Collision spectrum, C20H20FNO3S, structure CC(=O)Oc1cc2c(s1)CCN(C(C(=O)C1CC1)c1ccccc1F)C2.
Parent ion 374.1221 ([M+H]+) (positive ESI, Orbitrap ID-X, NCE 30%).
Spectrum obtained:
135.0604  2 (C9H8F+); 149.0759  5 (C10H10F+); 177.0709  38 (C11H10FO+); 206.0973  100 (C12H13FNO+).
